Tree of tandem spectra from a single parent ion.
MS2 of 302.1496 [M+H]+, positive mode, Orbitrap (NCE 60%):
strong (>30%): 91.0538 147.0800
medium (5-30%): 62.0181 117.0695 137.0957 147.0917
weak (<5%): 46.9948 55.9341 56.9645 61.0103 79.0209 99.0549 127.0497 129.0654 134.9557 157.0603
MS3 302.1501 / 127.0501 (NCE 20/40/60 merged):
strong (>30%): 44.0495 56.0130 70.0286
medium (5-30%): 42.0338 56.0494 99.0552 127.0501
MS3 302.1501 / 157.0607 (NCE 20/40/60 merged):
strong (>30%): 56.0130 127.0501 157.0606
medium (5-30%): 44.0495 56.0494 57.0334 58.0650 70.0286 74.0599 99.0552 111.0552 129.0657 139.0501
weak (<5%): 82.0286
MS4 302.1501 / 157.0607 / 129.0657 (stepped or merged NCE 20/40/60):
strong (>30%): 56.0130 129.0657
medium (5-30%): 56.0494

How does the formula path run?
C16H20N3O3+, minus C11H13NO gives C5H7N2O2+
1. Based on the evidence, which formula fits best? C16H19N3O3
2. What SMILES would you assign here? CCCc1ccc(C(=O)N2CC(N3C(=O)CNC3=O)C2)cc1
